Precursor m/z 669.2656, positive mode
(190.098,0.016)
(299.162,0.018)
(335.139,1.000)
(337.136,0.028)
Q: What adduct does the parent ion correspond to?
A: [2M+H]+
Q: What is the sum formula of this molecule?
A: C15H19ClN6O
Q: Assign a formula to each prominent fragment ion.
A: 335.139 C15H20ClN6O+
Q: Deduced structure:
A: Cn1ncc(N2CCC(c3nncn3C3CC3)CC2)c(Cl)c1=O
Q: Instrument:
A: Bruker timsTOF Pro 2
Q: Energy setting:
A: 40 eV
Q: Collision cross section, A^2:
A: 237.7
